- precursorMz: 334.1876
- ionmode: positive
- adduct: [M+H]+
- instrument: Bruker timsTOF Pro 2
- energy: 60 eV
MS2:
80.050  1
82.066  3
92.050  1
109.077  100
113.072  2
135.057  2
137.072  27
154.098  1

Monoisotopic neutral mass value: 333.1801. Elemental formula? C16H23N5O3. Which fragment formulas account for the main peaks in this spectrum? 137.072 C7H9N2O+, 109.077 C6H9N2+. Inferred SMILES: n1c(C)cc(CC(=O)NC2COCC2Oc2cnn(CC)c2)n1C.
